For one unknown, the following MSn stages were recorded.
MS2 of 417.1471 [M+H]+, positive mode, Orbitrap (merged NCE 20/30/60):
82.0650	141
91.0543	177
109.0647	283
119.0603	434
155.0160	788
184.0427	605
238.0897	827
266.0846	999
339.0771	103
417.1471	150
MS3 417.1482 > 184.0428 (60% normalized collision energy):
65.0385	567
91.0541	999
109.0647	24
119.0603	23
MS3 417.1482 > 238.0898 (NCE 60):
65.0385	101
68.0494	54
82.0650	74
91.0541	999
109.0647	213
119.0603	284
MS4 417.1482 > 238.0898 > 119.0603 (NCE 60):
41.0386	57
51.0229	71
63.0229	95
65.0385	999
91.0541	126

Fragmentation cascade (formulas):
C21H25N2O5S+ -(C13H15NO3)-> C8H10NO2S+
C21H25N2O5S+ -(C9H9NO3)-> C12H16NO2S+
FORMULA: C21H24N2O5S
SMILES: c12ccc(NC(=O)C3CCN(S(=O)(=O)c4ccc(C)cc4)CC3)cc1OCCO2
